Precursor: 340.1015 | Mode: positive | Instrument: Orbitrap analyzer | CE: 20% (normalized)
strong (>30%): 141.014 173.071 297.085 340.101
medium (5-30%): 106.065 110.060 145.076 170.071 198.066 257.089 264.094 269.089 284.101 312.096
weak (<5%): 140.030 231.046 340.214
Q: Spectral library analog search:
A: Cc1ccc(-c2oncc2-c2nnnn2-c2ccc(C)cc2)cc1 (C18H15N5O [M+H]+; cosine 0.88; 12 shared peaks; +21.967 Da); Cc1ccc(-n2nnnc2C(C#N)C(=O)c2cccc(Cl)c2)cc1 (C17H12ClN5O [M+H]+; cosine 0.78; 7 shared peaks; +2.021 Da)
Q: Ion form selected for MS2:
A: [M+H]+
Q: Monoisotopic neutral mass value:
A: 339.0932
Q: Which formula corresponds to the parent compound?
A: C17H11F2N5O
Q: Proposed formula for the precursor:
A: C17H12F2N5O+
Q: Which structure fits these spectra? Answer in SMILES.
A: Cc1ccc(-n2nnnc2-c2cnoc2-c2ccc(F)cc2F)cc1
